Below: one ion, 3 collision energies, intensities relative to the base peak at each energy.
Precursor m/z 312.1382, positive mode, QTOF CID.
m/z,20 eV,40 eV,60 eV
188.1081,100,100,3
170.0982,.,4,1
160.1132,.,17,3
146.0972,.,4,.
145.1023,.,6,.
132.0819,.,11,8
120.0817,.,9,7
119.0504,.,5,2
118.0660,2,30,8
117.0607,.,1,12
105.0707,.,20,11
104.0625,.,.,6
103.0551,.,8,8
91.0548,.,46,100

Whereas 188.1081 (C12H14NO+) is the most intense fragment under gentle conditions, 91.0548 (C7H7+) prevails under harsh ones.
ADDUCT: [M+H]+
FORMULA: C14H21N3O3S
SMILES: CN(C)S(=O)(=O)NCc1ccc(CN2CCCC2=O)cc1
NAME: 1-[(4-{[(dimethylsulfamoyl)amino]methyl}phenyl)methyl]pyrrolidin-2-one
